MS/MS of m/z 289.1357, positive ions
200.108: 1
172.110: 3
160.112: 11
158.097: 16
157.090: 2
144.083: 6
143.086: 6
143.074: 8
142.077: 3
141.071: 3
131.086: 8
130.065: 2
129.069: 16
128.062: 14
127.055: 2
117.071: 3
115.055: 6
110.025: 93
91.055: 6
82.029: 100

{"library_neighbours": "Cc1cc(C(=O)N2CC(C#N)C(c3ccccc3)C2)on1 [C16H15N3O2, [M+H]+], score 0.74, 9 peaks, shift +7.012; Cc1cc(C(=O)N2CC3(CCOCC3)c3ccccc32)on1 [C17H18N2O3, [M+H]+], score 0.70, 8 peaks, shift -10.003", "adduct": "[M+H]+", "neutral_mass": "288.1274", "formula": "C16H17FN2O2", "smiles": "Cc1cc(C(=O)N2CCC(F)(c3ccccc3C)C2)on1", "instrument": "Bruker timsTOF Pro 2", "collision_energy": "40 eV", "ccs": "168.0"}
